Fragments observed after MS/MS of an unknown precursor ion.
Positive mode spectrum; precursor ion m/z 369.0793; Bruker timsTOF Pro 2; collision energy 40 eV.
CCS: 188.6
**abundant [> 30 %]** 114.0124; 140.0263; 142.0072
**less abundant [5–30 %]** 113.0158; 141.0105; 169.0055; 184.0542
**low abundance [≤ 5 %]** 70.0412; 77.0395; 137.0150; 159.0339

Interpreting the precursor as [M+H]+ gives M = 369.0793 - 1.0073, i.e. 368.0720 Da.
166 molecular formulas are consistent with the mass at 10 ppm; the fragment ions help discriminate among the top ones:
C18H10F2N4O3 -0.2 ppm, 100%
C15H15Cl2FN6 +0.3 ppm, 100%
C14H9FN10S +1.0 ppm, 100%
C13H16N6O3S2 -1.4 ppm, 100%
C15H17ClN4O3S +2.8 ppm, 100%
Product-ion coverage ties C15H17ClN4O3S with C18H10F2N4O3; formula assigned as C15H17ClN4O3S (+2.8 ppm, RDBE 9).
Fragments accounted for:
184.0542 C7H10N3OS+, loss of C8H8ClNO2
169.0055 C8H6ClO2+, loss of C7H12N4OS
142.0072 C4H4N3OS+, loss of C11H14ClNO2
141.0105 C7H6ClO+, loss of C8H12N4O2S
140.0263 C7H7ClN+, loss of C8H11N3O3S
114.0124 C3H4N3S+, loss of C12H14ClNO3
113.0158 C6H6Cl+, loss of C9H12N4O3S
Fragment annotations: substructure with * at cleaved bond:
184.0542 *C(=O)CSc1nncn1C(C)C
169.0055 *C(C(=O)O)c1ccc(Cl)cc1
142.0072 *C(=O)CSc1nncn1*
140.0263 *NC(*)c1ccc(Cl)cc1
The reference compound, CC(C)n1cnnc1SCC(=O)NC(C(=O)O)c1ccc(Cl)cc1, has the formula C15H17ClN4O3S.
